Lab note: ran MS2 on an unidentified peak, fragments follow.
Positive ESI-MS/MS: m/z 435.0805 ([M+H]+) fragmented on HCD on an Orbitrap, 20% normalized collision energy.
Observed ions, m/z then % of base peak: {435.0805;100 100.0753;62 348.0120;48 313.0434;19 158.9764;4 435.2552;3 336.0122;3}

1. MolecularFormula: C20H20Cl2N4OS
2. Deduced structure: Clc1cccc(Cl)c1CSc1nnc(CN2CCOCC2)n1-c1ccccc1
